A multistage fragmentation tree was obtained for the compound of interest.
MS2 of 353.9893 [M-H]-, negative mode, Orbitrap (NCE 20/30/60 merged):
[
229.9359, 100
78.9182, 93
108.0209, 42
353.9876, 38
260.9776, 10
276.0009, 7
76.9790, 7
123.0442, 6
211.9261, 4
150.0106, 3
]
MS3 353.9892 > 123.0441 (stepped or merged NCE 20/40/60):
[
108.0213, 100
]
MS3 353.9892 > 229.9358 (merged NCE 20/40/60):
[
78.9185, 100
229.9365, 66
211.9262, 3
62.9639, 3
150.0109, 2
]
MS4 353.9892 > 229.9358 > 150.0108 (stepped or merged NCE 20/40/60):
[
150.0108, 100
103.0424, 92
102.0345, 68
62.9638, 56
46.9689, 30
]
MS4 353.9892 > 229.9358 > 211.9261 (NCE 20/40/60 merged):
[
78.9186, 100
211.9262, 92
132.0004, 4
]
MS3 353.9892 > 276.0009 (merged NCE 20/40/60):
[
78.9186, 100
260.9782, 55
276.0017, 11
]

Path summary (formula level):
C14H14BrNO3P- -(C7H8O2)-> C7H6BrNOP- -(BrH)-> C7H5NOP-
C14H14BrNO3P- -(C7H8O2)-> C7H6BrNOP- -(H2O)-> C7H4BrNP-
{"formula": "C14H15BrNO3P", "smiles": "COc1ccc(OP(C)(=O)Nc2cccc(Br)c2)cc1", "name": "4-methoxyphenyl N-(3-bromophenyl)-P-methylphosphonamidoate"}
